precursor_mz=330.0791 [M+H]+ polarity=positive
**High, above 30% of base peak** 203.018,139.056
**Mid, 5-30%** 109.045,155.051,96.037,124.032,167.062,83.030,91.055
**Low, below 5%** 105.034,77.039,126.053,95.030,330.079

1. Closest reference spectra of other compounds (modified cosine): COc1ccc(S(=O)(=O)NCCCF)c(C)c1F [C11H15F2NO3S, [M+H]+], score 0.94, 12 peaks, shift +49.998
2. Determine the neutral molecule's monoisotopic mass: 329.0709
3. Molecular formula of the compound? C12H15F4NO3S
4. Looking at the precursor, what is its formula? C12H16F4NO3S+
5. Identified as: 3-fluoro-4-methoxy-N,2-dimethyl-N-(3,3,3-trifluoropropyl)benzene-1-sulfonamide
6. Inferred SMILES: COc1ccc(S(=O)(=O)N(C)CCC(F)(F)F)c(C)c1F
7. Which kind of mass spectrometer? Bruker timsTOF Pro 2
8. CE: 20/40/60 eV combined
9. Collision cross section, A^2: 159.9
